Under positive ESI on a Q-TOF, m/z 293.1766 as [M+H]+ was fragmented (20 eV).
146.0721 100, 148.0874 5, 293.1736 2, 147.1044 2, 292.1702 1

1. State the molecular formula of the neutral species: C18H20N4
2. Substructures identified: aniline nitrogen, benzene ring, pyridine, pyrazole
3. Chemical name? 4-methyl-1-({3-methyl-1H-pyrazolo[3,4-b]pyridin-5-yl}methyl)-1,2,3,4-tetrahydroquinoline
4. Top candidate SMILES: Cc1n[nH]c2ncc(CN3CCC(C)c4ccccc43)cc12
